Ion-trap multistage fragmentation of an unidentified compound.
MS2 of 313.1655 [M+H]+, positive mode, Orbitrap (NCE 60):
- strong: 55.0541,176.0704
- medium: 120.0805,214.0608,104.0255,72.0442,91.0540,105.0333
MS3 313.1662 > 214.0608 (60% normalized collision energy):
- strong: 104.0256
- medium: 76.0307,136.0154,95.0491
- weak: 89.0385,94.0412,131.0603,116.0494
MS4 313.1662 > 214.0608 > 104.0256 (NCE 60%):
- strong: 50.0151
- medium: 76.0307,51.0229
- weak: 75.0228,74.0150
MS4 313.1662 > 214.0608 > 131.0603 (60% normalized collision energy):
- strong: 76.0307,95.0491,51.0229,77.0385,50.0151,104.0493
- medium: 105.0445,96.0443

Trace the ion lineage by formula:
C17H21N4O2+ -(C6H13N)-> C11H8N3O2+ -(C4H4N3O)-> C7H4O+
C17H21N4O2+ -(C6H13N)-> C11H8N3O2+ -(C3HNO2)-> C8H7N2+
What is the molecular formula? C17H20N4O2
Structure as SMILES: CN(C)C(=O)c1ccc(C(=O)Nc2cnn(CC3CC3)c2)cc1
